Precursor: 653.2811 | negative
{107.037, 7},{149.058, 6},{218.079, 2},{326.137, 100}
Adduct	[2M-H]-
Formula	C15H17N7O2
Groups	amide, alcohol, benzene ring
Smiles	Cc1nc(C(=O)NC(CO)Cc2ccccc2)nn1-c1nnc[nH]1
Name	N-(1-hydroxy-3-phenylpropan-2-yl)-5-methyl-1-(4H-1,2,4-triazol-3-yl)-1H-1,2,4-triazole-3-carboxamide
Instrument	Bruker timsTOF Pro 2
Collision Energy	stepped 20/40/60 eV
Ccs	248.9
